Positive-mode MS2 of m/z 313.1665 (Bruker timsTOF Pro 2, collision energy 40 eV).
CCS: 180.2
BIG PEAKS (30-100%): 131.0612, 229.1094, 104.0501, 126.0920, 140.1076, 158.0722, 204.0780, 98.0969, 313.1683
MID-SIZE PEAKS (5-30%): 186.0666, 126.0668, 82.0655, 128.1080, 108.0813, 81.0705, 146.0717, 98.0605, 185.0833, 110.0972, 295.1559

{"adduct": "[M+H]+", "fragments": "229.1094 C12H13N4O+, 126.0920 C7H12NO+, 104.0501 C7H6N+", "formula": "C17H20N4O2", "rdbe": "10", "groups": "amide, benzene ring", "smiles": "O=C(Cn1cnc(-c2ccccc2)n1)N1CCOCC2(CC2)C1"}
